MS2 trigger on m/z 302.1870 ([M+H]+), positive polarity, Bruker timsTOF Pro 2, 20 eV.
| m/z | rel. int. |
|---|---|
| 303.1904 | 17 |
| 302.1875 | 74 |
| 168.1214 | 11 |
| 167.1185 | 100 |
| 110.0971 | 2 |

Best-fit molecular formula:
C17H23N3O2
Interpreted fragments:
167.1185 C9H15N2O+
SMILES:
CN1CC2C(CCCN2CC(=O)N(C)c2ccccc2)C1=O
